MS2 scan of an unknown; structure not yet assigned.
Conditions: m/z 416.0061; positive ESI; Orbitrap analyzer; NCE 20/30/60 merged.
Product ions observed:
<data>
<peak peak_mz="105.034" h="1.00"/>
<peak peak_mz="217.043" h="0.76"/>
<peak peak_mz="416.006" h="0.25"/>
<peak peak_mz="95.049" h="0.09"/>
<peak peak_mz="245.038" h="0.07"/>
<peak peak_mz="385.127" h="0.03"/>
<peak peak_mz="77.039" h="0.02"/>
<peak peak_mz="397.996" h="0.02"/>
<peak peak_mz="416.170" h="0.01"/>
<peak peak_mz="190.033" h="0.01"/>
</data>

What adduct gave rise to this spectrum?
[M+H]+
Give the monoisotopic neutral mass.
414.9990
Which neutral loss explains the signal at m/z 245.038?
C6H6BrN
From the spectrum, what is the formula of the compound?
C18H14BrN3O2S
Substructure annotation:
amide, benzene ring, thiazole, aryl bromide
What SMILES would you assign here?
c1(CC(=O)Nc2cccc(Br)c2)csc(NC(=O)c2ccccc2)n1
